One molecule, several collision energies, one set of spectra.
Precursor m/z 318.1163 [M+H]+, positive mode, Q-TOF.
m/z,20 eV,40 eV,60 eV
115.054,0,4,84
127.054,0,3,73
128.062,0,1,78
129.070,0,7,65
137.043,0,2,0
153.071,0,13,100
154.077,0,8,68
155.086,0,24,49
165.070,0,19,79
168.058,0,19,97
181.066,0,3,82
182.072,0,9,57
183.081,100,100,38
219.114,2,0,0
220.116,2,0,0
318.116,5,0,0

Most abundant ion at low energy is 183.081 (C13H11O+); at high energy it is 153.071 (C12H9+).
Q: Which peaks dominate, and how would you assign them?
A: 183.081 C13H11O+; 182.072 C13H10O+; 181.066 C13H9O+; 168.058 C12H8O+; 165.070 C13H9+; 155.086 C12H11+; 154.077 C12H10+; 153.071 C12H9+
Q: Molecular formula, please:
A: C17H19NO3S
Q: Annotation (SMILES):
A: O=S1(=O)CCC(NCc2cccc(Oc3ccccc3)c2)C1
